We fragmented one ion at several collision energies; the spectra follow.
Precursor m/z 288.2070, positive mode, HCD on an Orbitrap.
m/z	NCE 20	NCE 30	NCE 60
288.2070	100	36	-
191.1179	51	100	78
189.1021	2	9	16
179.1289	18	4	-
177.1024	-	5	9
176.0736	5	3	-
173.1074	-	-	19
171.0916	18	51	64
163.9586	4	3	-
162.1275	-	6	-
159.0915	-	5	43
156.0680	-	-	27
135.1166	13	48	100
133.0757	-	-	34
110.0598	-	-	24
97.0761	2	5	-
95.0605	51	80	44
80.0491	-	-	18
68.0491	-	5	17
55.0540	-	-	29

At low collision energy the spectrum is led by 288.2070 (C17H26N3O+); at high energy, 135.1166 (C10H15+) takes over.
ADDUCT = [M+H]+
FRAGMENTS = 191.1179 C11H15N2O+; 189.1021 C11H13N2O+; 173.1074 C11H13N2+; 171.0916 C11H11N2+; 159.0915 C10H11N2+; 156.0680 C10H8N2+; 135.1166 C10H15+; 133.0757 C8H9N2+
FORMULA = C17H25N3O
SMILES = OC1CC2CN(CC3CCCC3)Cc3cccnc3N2C1
NAME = (4R,6S)-8-(cyclopentylmethyl)-2,8,14-triazatricyclo[8.4.0.0,2,6]tetradeca-1(14),10,12-trien-4-ol
